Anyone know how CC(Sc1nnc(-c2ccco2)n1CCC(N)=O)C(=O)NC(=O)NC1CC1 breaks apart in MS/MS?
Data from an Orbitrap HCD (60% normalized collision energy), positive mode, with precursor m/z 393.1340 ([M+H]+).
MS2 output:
strong (>30%): 44.0130 [CH2NO+] 72.0442 [C3H6NO+] 194.0382 [C8H8N3OS+]
medium (5-30%): 55.0177 [C3H3O+] 94.0285 167.0148 [C6H5N3OS+] 168.0226 [C6H6N3OS+]
weak (<5%): 83.0602 [C4H7N2+] 95.0126 135.0551 [C7H7N2O+] 155.0814 [C7H11N2O2+] 222.0333 [C9H8N3O2S+]
